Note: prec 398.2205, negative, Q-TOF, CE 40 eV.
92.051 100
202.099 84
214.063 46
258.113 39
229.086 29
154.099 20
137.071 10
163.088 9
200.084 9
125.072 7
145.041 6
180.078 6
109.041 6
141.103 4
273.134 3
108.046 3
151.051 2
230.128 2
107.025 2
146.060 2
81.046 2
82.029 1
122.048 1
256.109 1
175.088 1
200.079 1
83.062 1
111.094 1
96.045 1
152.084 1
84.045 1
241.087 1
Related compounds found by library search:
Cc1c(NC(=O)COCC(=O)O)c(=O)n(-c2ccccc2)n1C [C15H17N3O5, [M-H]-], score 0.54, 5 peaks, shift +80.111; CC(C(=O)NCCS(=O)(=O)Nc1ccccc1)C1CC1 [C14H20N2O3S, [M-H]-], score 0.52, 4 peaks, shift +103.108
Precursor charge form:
[M-H]-
Determine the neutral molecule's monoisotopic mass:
399.2270
Formulas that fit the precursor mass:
C12H31FN9O3P (+1.6 ppm), C21H29N5O3 (+1.8 ppm), C19H31F2N5S (+2.4 ppm), C15H30N9O2P (+4.4 ppm); 53 CHNOPSFCl formulas within 10 ppm
What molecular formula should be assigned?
C21H29N5O3
Predicted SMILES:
Cc1c(NC(=O)CCNC(=O)NC2CCCCC2)c(=O)n(-c2ccccc2)n1C
